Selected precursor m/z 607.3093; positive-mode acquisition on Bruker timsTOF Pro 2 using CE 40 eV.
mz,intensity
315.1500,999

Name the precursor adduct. [2M+Na]+. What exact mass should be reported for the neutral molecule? 292.1598. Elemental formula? C13H22F2N2O3. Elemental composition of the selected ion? C26H44F4N4NaO6+.
